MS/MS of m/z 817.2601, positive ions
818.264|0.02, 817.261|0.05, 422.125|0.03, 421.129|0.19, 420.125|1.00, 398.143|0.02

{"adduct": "[2M+Na]+", "formula": "C22H23NO4S", "fragments": "420.125 C22H23NNaO4S+", "rdbe": "12", "instrument": "Bruker timsTOF Pro 2", "collision_energy": "20 eV", "ccs": "279.4"}
